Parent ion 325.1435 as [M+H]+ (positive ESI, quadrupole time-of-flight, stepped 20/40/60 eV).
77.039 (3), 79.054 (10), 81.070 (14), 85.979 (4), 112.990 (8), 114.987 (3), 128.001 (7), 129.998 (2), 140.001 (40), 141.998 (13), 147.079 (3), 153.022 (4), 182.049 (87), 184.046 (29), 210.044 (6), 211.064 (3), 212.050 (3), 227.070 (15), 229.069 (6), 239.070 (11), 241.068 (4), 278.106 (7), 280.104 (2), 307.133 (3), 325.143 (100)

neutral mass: 324.1353
candidate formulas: C18H22F2OS (+0.9 ppm), C15H21ClN4O2 (+2.8 ppm), C8H17F5N6O2 (+9.0 ppm); 50 CHNOPSFCl formulas within 10 ppm
formula: C15H21ClN4O2
smiles: O=C(NCCC1CCCO1)c1nc(N2CCCC2)ncc1Cl
name: 5-chloro-N-[2-(oxolan-2-yl)ethyl]-2-(pyrrolidin-1-yl)pyrimidine-4-carboxamide
